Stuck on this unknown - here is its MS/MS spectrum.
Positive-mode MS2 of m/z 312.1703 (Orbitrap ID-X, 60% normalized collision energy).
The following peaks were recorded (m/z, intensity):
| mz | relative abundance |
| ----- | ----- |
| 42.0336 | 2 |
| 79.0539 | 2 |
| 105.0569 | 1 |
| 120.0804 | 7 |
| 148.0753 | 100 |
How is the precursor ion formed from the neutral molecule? [M+H]+
Monoisotopic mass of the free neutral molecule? 311.1634
Which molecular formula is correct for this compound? C18H21N3O2
Ring/double-bond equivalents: 10
Suggested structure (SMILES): Cc1cc(OC2CN(C(=O)c3cccc(N(C)C)c3)C2)ccn1
Identified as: N,N-dimethyl-3-{3-[(2-methylpyridin-4-yl)oxy]azetidine-1-carbonyl}aniline
